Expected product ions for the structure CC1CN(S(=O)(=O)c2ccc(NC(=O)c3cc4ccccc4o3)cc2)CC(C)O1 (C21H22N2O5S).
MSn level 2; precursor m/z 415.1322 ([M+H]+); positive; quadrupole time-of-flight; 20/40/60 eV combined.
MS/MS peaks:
Strong, above 30% of base peak: [145.0290; 236.0709; 300.0329; 415.1327]
Medium, 5-30%: [65.0390; 93.0338; 98.0969; 114.0916; 178.0654; 180.0815; 181.0658; 208.0761; 252.0656; 302.0319]
Weak, below 5%: [89.0391; 152.0629; 153.0698; 165.0699; 207.0684; 284.0374]
